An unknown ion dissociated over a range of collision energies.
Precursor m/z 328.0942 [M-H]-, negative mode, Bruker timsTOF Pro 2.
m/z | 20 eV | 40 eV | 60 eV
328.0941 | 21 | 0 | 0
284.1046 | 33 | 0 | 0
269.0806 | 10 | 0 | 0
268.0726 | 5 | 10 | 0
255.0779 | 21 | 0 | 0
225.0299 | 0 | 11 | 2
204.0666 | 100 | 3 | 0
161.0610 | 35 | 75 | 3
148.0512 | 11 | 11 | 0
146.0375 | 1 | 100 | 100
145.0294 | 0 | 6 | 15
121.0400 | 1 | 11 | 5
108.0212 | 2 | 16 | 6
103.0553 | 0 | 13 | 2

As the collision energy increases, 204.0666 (C11H10NO3-) gives way to 146.0375 (C7H4N3O-) as the dominant ion.
1. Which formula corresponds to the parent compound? C16H15N3O5
2. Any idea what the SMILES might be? COc1cccc2c1OCC(C(=O)Nc1ccn(CC(=O)O)n1)=C2
